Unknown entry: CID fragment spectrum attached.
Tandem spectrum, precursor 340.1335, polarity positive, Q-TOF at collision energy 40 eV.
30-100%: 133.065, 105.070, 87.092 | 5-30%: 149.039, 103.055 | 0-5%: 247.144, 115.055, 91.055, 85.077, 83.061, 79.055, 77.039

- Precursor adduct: [M+H]+
- What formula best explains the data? C15H21N3O4S
- Resolved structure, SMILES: CNS(=O)(=O)N1CCN(C(=O)C2COc3ccccc3C2)CC1
